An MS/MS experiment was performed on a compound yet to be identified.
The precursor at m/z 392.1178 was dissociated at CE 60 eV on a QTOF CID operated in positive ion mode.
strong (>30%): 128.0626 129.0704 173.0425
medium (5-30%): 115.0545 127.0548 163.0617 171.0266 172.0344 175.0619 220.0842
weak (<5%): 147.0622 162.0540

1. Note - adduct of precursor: [M+H]+
2. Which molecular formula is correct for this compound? C20H17N5O2S
3. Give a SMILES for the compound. O=C(COc1ccc(-n2cnnn2)cc1)NC(c1ccccc1)c1cccs1
